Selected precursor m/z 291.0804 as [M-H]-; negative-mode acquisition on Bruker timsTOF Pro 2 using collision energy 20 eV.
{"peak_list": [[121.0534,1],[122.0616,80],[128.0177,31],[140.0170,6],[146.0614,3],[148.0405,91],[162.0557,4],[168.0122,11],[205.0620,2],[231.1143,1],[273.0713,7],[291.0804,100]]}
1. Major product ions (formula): 273.0713 C14H13N2O2S-; 168.0122 C7H6NO2S-; 162.0557 C9H8NO2-; 148.0405 C8H6NO2-; 146.0614 C9H8NO-; 140.0170 C6H6NOS-; 128.0177 C5H6NOS-; 122.0616 C7H8NO-
2. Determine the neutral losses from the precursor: H2O (water) to 273.0713
3. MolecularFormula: C14H16N2O3S
4. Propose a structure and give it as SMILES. Oc1cccc(C)c1NC(=O)Cn1c(C)c(C)sc1=O
